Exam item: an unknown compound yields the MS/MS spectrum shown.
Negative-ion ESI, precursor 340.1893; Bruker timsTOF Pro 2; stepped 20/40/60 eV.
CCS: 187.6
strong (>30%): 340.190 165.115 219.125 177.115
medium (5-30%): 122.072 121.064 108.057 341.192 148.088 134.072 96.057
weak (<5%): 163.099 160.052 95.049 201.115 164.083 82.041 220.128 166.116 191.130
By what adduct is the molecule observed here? [M-H]-
Anyone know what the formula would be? C17H23N7O
What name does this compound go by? 1-{[3-(1,5-dimethyl-1H-pyrazol-4-yl)-1,2-oxazol-5-yl]methyl}-2-(5-methyl-1H-1,2,4-triazol-3-yl)piperidine
Best-matching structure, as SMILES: C(c1cc(-c2cnn(C)c2C)no1)N1CCCCC1c1n[nH]c(C)n1
